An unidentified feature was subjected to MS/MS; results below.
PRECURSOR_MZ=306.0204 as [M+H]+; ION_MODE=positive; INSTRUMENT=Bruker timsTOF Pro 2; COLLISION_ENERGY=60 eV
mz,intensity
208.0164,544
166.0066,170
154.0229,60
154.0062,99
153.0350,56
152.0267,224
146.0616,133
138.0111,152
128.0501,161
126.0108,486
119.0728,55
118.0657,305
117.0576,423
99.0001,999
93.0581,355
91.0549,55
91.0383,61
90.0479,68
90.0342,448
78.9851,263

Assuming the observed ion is [M+H]+, M is 306.0204 - 1.0073 = 305.0131 Da.
Taking C11H12ClNO5S from the 64 candidates at 10 ppm (+2.1 ppm error, RDBE 6).
My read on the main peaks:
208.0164 C10H7ClNO2+, loss of CH6O3S
126.0108 C6H5ClN+, loss of C5H8O5S
93.0581 C6H7N+, loss of C5H6ClO5S
90.0342 C6H4N+, loss of C5H9ClO5S
78.9851 CH3O2S+, loss of C10H10ClNO3
Bond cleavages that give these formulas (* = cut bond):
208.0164 *C(=O)c1cc(Cl)cc(NC(=O)C(*)C)c1
126.0108 *Nc1cc(*)cc(Cl)c1
78.9851 *S(C)(=O)=O
Solution: 3-chloro-5-(2-methanesulfonylpropanamido)benzoic acid (C11H12ClNO5S), SMILES S(C)(=O)(=O)C(C)C(=O)Nc1cc(Cl)cc(C(=O)O)c1.
